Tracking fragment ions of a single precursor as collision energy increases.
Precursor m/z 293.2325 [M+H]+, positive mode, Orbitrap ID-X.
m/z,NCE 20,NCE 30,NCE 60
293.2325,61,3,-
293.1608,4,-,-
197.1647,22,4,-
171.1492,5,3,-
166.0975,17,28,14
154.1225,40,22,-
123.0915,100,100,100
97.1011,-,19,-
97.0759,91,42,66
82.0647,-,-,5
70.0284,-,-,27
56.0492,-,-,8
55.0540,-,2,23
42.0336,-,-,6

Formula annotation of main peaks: 197.1647 C11H21N2O+, 166.0975 C8H12N3O+, 154.1225 C9H16NO+, 123.0915 C7H11N2+, 97.1011 C7H13+, 97.0759 C5H9N2+, 70.0284 C3H4NO+, 55.0540 C4H7+. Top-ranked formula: C16H28N4O. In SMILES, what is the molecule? Cc1c(C(C)NC(=O)N(C)CC2CCCCC2)cnn1C. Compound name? 1-(cyclohexylmethyl)-3-[1-(1,5-dimethyl-1H-pyrazol-4-yl)ethyl]-1-methylurea.
